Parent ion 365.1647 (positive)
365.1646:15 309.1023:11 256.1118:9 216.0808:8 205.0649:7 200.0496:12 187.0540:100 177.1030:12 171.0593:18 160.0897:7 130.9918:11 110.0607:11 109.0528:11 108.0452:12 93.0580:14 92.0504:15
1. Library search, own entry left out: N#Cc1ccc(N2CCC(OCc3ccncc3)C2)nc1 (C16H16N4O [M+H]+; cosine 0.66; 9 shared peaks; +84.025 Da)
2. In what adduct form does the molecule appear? [M+H]+
3. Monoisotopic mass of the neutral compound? 364.1569
4. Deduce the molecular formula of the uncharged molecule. C17H24N4O3S
5. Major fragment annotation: 177.1030 C10H13N2O+, 171.0593 C7H11N2OS+, 108.0452 C6H6NO+, 93.0580 C6H7N+, 92.0504 C6H6N+
6. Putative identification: 4-{[(1-{[1-(2-methylpropyl)-1H-imidazol-4-yl]sulfonyl}pyrrolidin-3-yl)oxy]methyl}pyridine
7. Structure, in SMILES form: CC(C)Cn1cnc(S(=O)(=O)N2CCC(OCc3ccncc3)C2)c1
8. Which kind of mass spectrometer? Bruker timsTOF Pro 2
9. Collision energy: 40 eV
10. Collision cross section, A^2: 186.5
